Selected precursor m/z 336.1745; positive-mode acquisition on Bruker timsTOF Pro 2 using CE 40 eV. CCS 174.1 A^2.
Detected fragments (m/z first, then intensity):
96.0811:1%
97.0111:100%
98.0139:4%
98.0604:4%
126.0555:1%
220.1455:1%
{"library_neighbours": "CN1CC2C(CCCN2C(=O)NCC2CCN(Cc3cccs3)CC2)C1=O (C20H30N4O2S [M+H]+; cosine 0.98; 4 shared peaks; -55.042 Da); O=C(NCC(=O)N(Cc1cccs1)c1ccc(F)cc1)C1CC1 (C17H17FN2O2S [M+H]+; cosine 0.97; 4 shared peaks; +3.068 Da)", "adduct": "[M+H]+", "formula": "C17H25N3O2S", "fragments": "98.0604 C5H8NO+; 97.0111 C5H5S+", "smiles": "O=C(CN1CCCC1=O)NCC1CCN(Cc2cccs2)CC1"}
